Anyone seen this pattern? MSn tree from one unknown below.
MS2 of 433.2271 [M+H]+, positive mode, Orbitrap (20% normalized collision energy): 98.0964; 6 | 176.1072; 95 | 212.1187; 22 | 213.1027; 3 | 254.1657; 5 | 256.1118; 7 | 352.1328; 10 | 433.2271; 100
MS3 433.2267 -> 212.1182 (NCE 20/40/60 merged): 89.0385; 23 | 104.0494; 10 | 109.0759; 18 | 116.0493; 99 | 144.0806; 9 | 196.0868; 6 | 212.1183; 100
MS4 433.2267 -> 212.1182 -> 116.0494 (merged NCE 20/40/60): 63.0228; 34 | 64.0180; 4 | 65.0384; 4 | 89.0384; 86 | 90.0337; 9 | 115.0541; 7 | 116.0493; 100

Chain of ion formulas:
C22H33N4O3S+ -(C9H19NO3S)-> C13H14N3+ -(C5H8N2)-> C8H6N+
FORMULA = C22H32N4O3S
NAME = 4-({3,5-DIMETHYL-4-[(4-METHYLPIPERIDIN-1-YL)SULFONYL]-1H-PYRAZOL-1-YL}METHYL)-N-(PROPAN-2-YL)BENZAMIDE
SMILES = Cc1nn(Cc2ccc(C(=O)NC(C)C)cc2)c(C)c1S(=O)(=O)N1CCC(C)CC1
